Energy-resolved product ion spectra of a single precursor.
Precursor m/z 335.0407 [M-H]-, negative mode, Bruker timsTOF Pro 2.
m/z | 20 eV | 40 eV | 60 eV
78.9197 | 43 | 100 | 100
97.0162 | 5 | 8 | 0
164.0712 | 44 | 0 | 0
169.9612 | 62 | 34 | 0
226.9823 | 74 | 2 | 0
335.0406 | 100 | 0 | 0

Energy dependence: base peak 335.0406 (C15H16BrN2O2-) at low CE -> 78.9197 (Br-) at high CE.
{"fragments": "226.9823 C8H8BrN2O-, 169.9612 C6H5BrN-, 164.0712 C9H10NO2-, 78.9197 Br-", "formula": "C15H17BrN2O2", "smiles": "O=C(CC1C=CCC1)NCC(=O)Nc1ccccc1Br"}
